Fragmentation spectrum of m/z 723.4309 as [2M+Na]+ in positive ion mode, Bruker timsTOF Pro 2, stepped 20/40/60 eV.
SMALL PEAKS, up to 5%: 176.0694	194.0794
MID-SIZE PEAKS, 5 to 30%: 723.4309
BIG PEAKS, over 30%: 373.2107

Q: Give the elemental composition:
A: C19H30N2O4
Q: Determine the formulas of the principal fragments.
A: 373.2107 C19H30N2NaO4+, 194.0794 C8H13NNaO3+, 176.0694 C8H11NNaO2+
Q: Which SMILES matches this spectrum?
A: O=C(O)C1CC(C2CCCCC2)CN1C(=O)CN1CCCCCC1=O
Q: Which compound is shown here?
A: 4-cyclohexyl-1-[2-(2-oxoazepan-1-yl)acetyl]pyrrolidine-2-carboxylic acid
